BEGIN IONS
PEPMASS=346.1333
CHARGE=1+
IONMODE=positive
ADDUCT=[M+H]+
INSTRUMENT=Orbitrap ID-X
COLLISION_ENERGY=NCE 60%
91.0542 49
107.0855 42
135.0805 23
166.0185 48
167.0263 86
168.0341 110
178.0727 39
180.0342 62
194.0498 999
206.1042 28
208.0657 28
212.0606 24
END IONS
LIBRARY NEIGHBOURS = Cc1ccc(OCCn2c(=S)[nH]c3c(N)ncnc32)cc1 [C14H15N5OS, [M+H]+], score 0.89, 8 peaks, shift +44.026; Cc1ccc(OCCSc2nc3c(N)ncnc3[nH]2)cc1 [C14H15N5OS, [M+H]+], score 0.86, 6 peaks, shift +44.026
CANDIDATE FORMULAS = C16H19N5O2S (+0.2 ppm), C17H25Cl2NO2 (-0.6 ppm), C13H23ClF3N3S (+2.0 ppm), C11H23NO11 (-3.1 ppm), C15H23NO6S (+4.1 ppm); 32 CHNOPSFCl formulas within 5 ppm
FORMULA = C16H19N5O2S
PRECURSOR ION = C16H20N5O2S+
NAME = 2-({6-amino-9-[2-(4-methylphenoxy)ethyl]-9H-purin-8-yl}sulfanyl)ethanol
SMILES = Cc1ccc(OCCn2c(SCCO)nc3c(N)ncnc32)cc1
